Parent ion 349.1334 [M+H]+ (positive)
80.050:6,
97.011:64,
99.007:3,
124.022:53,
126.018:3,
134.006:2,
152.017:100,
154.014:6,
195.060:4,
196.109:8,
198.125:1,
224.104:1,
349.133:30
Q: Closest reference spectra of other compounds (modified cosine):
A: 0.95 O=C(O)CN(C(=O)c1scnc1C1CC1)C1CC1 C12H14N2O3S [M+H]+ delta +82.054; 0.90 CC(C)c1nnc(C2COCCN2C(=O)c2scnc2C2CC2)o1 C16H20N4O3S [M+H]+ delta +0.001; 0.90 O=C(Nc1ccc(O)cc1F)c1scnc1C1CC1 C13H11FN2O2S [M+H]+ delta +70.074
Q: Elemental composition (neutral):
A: C16H20N4O3S
Q: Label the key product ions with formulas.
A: 196.109 C9H14N3O2+; 195.060 C9H11N2OS+; 152.017 C7H6NOS+; 124.022 C6H6NS+
Q: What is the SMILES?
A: CC(C)c1nnc(C2CN(C(=O)c3scnc3C3CC3)CCO2)o1
Q: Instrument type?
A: Bruker timsTOF Pro 2
Q: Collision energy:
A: 20/40/60 eV combined
Q: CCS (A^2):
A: 181.9
